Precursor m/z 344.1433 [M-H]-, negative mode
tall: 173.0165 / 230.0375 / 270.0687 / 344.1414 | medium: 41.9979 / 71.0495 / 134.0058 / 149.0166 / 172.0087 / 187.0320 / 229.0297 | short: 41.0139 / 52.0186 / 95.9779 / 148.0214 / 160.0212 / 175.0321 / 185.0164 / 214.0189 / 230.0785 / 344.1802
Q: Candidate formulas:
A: C10H27N5O4S2 (+0.4 ppm), C18H23N3O2S (-1.5 ppm), C18H20F5N (-2.9 ppm), C20H24ClNO2 (+3.0 ppm), C11H23N9S2 (-3.5 ppm); 30 CHNOPSFCl formulas within 5 ppm
Q: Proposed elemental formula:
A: C18H23N3O2S
Q: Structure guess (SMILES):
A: n1c(C2=C(N)N(CCCOCCCC)CC2=O)sc2ccccc12
Q: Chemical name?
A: (Chimeric precursor selection)
Q: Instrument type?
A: Orbitrap ID-X
Q: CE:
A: NCE 20/30/60 merged
